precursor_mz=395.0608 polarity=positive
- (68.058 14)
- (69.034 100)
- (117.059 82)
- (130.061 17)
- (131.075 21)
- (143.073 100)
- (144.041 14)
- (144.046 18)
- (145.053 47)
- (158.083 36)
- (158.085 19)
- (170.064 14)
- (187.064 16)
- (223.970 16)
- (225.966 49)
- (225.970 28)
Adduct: [M+H]+
Formula: C17H19BrN2O4
Smiles: O=C(CC1CCOC1)NC(Cc1c[nH]c2ccc(Br)cc12)C(=O)O
Instrument: Bruker timsTOF Pro 2
Collision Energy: 60 eV
Ccs: 178.8
